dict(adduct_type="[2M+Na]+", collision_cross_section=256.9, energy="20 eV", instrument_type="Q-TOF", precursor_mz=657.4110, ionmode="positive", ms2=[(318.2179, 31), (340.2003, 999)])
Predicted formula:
C18H27N3O2
Interpreted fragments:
340.2003 C18H27N3NaO2+
